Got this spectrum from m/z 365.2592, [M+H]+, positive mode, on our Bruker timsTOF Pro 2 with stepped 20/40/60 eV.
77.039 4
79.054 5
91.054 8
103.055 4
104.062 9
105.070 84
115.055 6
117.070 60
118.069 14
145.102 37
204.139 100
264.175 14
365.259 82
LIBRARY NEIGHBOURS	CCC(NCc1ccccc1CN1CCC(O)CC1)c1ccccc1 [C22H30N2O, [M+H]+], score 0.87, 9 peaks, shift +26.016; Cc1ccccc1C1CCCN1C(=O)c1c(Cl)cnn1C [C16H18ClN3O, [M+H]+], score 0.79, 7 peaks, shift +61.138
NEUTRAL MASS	364.2515
FORMULA	C24H32N2O
DIAGNOSTIC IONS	91.054 = benzyl/tropylium; 77.039 = phenyl
SMILES	OC1CCN(Cc2ccccc2CNCc2ccc(C3CCC3)cc2)CC1
